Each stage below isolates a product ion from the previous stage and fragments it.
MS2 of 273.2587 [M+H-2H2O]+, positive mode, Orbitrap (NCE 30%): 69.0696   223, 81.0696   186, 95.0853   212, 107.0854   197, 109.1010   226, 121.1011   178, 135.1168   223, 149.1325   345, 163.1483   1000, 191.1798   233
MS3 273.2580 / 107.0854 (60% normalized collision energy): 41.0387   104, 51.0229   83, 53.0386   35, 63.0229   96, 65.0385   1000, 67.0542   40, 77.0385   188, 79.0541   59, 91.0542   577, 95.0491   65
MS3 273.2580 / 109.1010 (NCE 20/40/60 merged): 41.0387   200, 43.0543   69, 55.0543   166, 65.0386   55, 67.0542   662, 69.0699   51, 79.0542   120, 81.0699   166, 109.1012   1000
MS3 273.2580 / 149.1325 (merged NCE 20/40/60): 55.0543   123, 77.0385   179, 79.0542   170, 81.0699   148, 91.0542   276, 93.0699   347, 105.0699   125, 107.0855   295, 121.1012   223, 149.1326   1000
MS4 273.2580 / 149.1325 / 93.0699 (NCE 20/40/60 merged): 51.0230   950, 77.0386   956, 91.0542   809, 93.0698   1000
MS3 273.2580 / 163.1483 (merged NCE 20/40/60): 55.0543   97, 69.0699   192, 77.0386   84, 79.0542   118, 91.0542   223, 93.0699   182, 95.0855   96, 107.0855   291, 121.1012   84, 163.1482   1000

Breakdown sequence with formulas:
C20H33+, minus C12H22 gives C8H11+
C20H33+, minus C12H20 gives C8H13+
C20H33+, minus C9H16 gives C11H17+, minus C4H8 gives C7H9+
C20H33+, minus C8H14 gives C12H19+
formula: C20H36O2
name: Sclareol
smiles: C=CC(C)(O)CCC1C(C)(O)CCC2C(C)(C)CCCC21C
